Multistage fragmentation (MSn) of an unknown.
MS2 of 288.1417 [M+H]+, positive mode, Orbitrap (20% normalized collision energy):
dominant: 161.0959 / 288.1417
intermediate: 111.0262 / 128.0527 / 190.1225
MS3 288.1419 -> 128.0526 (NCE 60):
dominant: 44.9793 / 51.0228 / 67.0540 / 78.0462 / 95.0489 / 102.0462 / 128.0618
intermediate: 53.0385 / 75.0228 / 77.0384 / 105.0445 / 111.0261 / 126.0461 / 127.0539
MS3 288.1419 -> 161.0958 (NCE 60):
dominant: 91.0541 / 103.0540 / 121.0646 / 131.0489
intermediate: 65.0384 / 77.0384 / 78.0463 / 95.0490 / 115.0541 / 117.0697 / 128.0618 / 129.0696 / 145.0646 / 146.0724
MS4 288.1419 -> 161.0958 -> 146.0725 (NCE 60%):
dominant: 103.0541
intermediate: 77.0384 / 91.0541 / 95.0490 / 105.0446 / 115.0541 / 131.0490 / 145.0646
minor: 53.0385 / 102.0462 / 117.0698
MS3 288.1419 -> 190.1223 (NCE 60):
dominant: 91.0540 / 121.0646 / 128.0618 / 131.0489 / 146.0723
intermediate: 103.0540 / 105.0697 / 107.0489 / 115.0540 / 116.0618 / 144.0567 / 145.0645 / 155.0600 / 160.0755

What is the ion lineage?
C17H22NOS+ -(C11H12O)-> C6H10NS+
C17H22NOS+ -(C6H9NS)-> C11H13O+ -(CH3)-> C10H10O+
C17H22NOS+ -(C5H6S)-> C12H16NO+
Q: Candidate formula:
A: C17H21NOS
Q: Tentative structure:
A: COc1cccc2c1CCC(NCCc1cccs1)C2
